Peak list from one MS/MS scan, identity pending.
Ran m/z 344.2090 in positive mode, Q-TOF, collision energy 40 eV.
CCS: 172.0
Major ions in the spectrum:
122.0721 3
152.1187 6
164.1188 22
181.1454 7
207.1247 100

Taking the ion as [M+H]+, the neutral mass is 344.2090 - 1.0073 = 343.2017 Da.
Formula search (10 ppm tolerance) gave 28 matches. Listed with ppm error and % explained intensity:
C18H25N5O2 +2.6 ppm, 100%
C13H26ClN9 +5.1 ppm, 100%
C17H29NO6 +6.5 ppm, 100%
Product-ion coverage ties C18H25N5O2 with C13H26ClN9; formula assigned as C18H25N5O2 (+2.6 ppm, RDBE 9).
What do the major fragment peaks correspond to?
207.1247 C10H15N4O+, loss of C8H11NO
181.1454 C9H17N4+, loss of C9H9NO2
164.1188 C9H14N3+, loss of C9H12N2O2
152.1187 C8H14N3+, loss of C10H12N2O2
122.0721 C6H8N3+, loss of C12H18N2O2
All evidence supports C18H25N5O2 with the connectivity COc1ccccc1CNC(=O)NCCc1nnc2n1CCCCC2.
